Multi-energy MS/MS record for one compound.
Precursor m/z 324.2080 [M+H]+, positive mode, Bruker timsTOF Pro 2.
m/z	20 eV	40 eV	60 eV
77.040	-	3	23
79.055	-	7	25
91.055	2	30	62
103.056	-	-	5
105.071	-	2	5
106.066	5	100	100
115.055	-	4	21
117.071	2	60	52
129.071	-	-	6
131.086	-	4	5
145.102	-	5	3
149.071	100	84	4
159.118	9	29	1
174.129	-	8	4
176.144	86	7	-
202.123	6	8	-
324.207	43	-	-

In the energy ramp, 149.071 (C8H9N2O+) starts as the base peak and 106.066 (C7H8N+) ends as it.
Formula: C20H25N3O
Smiles: c1ccc(C)nc1CNC(=O)N1CC(C)(C)CC1c1ccccc1
Name: 4,4-dimethyl-N-[(6-methylpyridin-2-yl)methyl]-2-phenylpyrrolidine-1-carboxamide
